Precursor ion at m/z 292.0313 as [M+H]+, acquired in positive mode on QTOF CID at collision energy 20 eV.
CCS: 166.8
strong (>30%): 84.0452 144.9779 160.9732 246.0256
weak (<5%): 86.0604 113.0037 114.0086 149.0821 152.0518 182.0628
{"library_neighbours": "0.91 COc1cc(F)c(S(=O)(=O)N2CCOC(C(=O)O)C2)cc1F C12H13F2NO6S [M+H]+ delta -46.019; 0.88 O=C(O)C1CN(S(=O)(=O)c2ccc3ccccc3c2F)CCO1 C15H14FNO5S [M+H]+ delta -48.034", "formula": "C10H13NO5S2", "fragments": "246.0256 C9H12NO3S2+, 160.9732 C5H5O2S2+, 144.9779 C5H5OS2+", "neutral_losses": "CH2O2 (formic acid (or H2O + CO)) to 246.0256", "smiles": "Cc1csc(S(=O)(=O)N2CCOC(C(=O)O)C2)c1"}
